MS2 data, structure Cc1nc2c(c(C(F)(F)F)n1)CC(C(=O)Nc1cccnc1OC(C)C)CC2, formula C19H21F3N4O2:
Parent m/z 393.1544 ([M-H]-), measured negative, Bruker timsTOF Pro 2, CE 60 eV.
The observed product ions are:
- MZ=108.033|INT=81
- MZ=109.041|INT=100
- MZ=135.019|INT=15
- MZ=145.042|INT=8
- MZ=195.074|INT=4
CCS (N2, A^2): 204.8
